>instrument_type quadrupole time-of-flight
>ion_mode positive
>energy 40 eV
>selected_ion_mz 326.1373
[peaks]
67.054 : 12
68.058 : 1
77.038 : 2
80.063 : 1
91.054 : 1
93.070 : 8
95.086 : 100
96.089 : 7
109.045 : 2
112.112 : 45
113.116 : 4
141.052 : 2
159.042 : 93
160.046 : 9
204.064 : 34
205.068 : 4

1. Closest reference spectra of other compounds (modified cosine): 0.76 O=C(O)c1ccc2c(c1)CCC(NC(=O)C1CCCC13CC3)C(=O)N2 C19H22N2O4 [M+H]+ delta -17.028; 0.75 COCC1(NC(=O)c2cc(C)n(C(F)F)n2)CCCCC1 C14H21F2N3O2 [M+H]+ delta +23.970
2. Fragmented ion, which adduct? [M+H-CH3OH]+
3. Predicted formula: C18H22F3NO3
4. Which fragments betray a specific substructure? 77.038 = phenyl
5. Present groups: ester, amide, methoxy, benzene ring, trifluoromethyl
6. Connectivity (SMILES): COC(=O)C1(CNC(=O)Cc2ccc(C(F)(F)F)cc2)CCCCC1
